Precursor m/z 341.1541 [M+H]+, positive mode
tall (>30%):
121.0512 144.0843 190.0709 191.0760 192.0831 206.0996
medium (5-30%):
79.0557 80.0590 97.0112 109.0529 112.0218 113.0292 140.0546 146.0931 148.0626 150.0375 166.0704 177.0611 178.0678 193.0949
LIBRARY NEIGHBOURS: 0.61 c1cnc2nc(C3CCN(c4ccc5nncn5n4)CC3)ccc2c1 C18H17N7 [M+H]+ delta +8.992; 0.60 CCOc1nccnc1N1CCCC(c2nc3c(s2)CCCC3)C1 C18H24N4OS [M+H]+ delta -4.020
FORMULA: C17H20N6S
SMILES: c1cn2cnnc2c(N2CCCC(c3nc4c(s3)CCCC4)C2)n1
INSTRUMENT: Bruker timsTOF Pro 2
COLLISION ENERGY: 60 eV
CCS: 175.4
